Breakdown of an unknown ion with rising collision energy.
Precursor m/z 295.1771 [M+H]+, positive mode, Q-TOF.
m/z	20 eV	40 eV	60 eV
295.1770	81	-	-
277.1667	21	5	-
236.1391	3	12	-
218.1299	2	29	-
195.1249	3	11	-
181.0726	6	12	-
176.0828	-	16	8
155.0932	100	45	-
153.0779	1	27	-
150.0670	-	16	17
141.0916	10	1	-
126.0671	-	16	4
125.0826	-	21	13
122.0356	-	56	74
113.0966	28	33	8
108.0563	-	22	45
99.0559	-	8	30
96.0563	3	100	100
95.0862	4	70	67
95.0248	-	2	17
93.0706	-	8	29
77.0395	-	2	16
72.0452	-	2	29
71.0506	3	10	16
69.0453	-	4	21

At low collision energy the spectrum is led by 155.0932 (C6H11N4O+); at high energy, 96.0563 (C4H6N3+) takes over.
Fragments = 277.1667 C14H21N4O2+, 236.1391 C12H18N3O2+, 218.1299 C12H16N3O+, 195.1249 C9H15N4O+, 181.0726 C7H9N4O2+, 176.0828 C9H10N3O+, 155.0932 C6H11N4O+, 153.0779 C6H9N4O+
Formula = C14H22N4O3
Name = 2-ethyl-N-{1-[(methylcarbamoyl)methyl]-1H-pyrazol-4-yl}oxane-3-carboxamide
Smiles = n1(CC(=O)NC)cc(NC(=O)C2CCCOC2CC)cn1
